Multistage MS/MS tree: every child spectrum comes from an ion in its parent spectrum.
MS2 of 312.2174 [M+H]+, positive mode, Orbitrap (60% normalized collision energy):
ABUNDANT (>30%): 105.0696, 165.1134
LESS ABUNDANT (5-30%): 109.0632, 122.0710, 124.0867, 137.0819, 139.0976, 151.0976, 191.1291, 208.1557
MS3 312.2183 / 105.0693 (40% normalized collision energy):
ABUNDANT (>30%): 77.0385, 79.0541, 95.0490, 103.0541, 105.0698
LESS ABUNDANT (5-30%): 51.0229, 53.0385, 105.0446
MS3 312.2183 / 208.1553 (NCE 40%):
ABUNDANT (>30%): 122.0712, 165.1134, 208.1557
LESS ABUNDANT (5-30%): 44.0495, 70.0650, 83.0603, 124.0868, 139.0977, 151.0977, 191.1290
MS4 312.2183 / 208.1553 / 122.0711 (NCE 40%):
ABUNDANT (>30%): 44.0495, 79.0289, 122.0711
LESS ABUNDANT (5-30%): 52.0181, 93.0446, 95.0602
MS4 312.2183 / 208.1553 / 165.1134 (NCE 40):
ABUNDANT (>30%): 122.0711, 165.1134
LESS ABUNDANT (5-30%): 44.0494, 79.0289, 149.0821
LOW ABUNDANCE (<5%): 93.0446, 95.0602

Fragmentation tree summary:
C18H26N5+, minus C10H17N5 gives C8H9+
C18H26N5+, minus C8H8 gives C10H18N5+, minus C4H10N2 gives C6H8N3+
C18H26N5+, minus C8H8 gives C10H18N5+, minus C2H5N gives C8H13N4+
Q: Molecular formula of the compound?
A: C18H25N5
Q: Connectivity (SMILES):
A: CC(c1ccccc1)N1CCN(c2ccc(N(C)C)nn2)CC1
